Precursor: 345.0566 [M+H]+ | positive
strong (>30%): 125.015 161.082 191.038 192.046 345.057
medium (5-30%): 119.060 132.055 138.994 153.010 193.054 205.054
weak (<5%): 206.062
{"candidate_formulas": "C16H13ClN4OS (-1.6 ppm), C13H16N2O5S2 (-2.2 ppm), C10H18Cl2F4N2S (-3.1 ppm), C10H17O11P (-4.4 ppm), C13H14ClFN4O2S (-4.9 ppm); 64 CHNOPSFCl formulas within 5 ppm", "formula": "C16H13ClN4OS", "smiles": "Cn1c(SCC(=O)c2ccc(Cl)cc2)nnc1-c1cccnc1", "instrument": "Orbitrap ID-X", "collision_energy": "NCE 45%"}
